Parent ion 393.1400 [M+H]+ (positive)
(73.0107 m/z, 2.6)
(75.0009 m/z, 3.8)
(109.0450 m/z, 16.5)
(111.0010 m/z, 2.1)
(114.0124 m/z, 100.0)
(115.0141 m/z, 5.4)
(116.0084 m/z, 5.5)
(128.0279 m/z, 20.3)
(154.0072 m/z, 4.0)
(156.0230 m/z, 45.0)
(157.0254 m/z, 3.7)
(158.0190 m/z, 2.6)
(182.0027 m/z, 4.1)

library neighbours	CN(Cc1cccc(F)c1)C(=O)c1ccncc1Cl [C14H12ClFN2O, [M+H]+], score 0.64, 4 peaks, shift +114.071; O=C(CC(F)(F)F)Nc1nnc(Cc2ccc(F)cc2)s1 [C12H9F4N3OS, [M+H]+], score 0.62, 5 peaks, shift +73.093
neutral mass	392.1318
candidate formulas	C18H21FN4O3S (+2.3 ppm), C10H26ClN6O6P (-3.2 ppm), C14H25F4N2O2PS (+4.3 ppm), C20H22ClFN2O3 (+6.2 ppm); 150 CHNOPSFCl formulas within 10 ppm
formula	C18H21FN4O3S
smiles	COC(=O)CCc1nnc(NC(=O)NC2(c3ccc(F)cc3)CCCC2)s1
instrument	Bruker timsTOF Pro 2
collision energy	60 eV
ccs	193.7
